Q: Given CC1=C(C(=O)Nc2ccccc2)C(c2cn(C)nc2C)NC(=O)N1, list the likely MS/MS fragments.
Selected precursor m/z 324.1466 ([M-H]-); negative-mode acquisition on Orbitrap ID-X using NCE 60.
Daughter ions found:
1) 41.003|4% <C2HO->
2) 41.998|100% <CNO->
3) 66.034|5% <C4H4N->
4) 80.050|3% <C5H6N->
5) 82.029|3% <C4H4NO->
6) 92.050|79% <C6H6N->
7) 95.061|4% <C5H7N2->
8) 105.045|3% <C6H5N2->
9) 106.029|11%
10) 109.040|9% <C5H5N2O->
11) 116.050|3% <C8H6N->
12) 118.029|3% <C7H4NO->
13) 121.077|10%
14) 144.045|8% <C9H6NO->
15) 147.056|3%
16) 240.114|20%
